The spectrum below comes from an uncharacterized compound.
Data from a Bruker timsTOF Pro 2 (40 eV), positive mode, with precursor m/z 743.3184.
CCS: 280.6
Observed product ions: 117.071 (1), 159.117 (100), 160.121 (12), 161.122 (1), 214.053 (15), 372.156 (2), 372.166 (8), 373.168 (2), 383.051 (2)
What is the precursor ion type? [2M+H]+
What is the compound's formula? C21H25NO3S
Molecular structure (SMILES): Cc1ccc(C(=O)NC(C)c2ccc3c(c2)CCCC3)cc1S(C)(=O)=O
Which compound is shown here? 3-methanesulfonyl-4-methyl-N-[1-(5,6,7,8-tetrahydronaphthalen-2-yl)ethyl]benzamide
